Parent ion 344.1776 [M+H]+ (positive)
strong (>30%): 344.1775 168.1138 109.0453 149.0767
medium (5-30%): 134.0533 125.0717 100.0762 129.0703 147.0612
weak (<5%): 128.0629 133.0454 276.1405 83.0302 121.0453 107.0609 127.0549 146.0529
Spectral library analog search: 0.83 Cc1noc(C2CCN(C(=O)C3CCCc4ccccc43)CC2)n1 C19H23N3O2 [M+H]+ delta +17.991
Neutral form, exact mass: 343.1696
Candidate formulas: C20H26NO2P (+0.6 ppm), C13H28Cl2FN5 (-0.7 ppm), C19H22FN3O2 (+2.1 ppm), C14H20F3N7 (-8.5 ppm); 46 CHNOPSFCl formulas within 10 ppm
What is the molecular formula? C19H22FN3O2
Which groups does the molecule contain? amide; benzene ring; morpholine; pyrazole; aryl fluoride
Proposed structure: O=C(C1CC(c2cccc(F)c2)C1)N1CCOC(Cn2cccn2)C1
Identify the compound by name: 4-[3-(3-fluorophenyl)cyclobutanecarbonyl]-2-[(1H-pyrazol-1-yl)methyl]morpholine
Which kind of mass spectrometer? Bruker timsTOF Pro 2
Collision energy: 20/40/60 eV combined
Collision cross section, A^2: 185.2
